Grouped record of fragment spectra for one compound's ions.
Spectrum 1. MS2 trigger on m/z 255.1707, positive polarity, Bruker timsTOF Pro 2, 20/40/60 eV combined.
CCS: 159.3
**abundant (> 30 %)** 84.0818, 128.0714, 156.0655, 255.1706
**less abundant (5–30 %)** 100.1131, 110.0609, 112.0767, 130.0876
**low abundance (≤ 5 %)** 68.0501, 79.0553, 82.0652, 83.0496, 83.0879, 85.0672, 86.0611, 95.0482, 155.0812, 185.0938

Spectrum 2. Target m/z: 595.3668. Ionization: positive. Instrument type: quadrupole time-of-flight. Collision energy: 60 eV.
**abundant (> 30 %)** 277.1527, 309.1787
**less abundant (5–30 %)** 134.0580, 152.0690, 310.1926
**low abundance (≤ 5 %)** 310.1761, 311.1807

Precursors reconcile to 286.1896 from 255.1707 as [M+H-CH3OH]+; 286.1888 from 595.3668 as [2M+Na]+.
1. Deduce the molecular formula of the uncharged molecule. C14H26N2O4
2. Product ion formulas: from the [M+H-CH3OH]+ precursor, 156.0655 C7H10NO3+, 130.0876 C6H12NO2+, 128.0714 C6H10NO2+, 100.1131 C6H14N+, 84.0818 C5H10N+
3. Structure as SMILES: C1CN(C(=O)NCC(CC)(CC)OC)CC1(C)C(=O)O
